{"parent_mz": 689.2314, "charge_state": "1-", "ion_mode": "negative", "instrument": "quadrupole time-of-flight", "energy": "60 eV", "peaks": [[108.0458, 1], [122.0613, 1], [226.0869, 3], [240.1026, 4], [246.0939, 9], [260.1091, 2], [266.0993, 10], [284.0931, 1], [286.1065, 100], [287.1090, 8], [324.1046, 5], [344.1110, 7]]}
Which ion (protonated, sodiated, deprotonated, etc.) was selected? [2M-H]-. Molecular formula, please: C16H18F3NO4. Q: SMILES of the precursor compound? O=C(O)COc1cccc(NC(=O)C2CCCCC2C(F)(F)F)c1.
